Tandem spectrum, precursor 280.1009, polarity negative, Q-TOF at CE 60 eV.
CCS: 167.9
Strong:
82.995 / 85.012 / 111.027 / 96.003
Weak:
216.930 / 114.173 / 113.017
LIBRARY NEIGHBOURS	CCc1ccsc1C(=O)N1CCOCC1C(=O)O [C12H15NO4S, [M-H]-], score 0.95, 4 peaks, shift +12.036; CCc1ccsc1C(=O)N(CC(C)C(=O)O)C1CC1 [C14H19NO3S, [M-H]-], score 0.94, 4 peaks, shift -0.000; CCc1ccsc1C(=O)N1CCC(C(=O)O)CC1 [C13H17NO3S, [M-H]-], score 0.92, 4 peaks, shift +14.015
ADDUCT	[M-H]-
CANDIDATE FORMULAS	C14H19NO3S (-1.4 ppm), C7H16FN7O2S (+4.1 ppm), C12H18F3NOS (+7.3 ppm), C9H17ClFN5O2 (+9.6 ppm); 20 CHNOPSFCl formulas within 10 ppm
FORMULA	C14H19NO3S
SMILES	CCc1ccsc1C(=O)NC1CCC(C(=O)O)CC1
NAME	4-(3-ethylthiophene-2-amido)cyclohexane-1-carboxylic acid
